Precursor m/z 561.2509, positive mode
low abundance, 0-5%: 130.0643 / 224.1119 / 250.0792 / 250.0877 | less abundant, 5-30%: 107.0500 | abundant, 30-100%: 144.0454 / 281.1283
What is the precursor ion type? [2M+H]+
Elemental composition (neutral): C17H16N2O2
Proposed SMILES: CN(Cc1cccc(O)c1)C(=O)c1cccc2[nH]ccc12
Instrument: Bruker timsTOF Pro 2
Which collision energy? stepped 20/40/60 eV
CCS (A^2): 230.4
